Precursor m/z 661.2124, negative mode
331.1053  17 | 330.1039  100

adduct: [2M-H]-
formula: C15H17N5O2S
instrument: Bruker timsTOF Pro 2
collision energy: 20 eV
ccs: 232.9
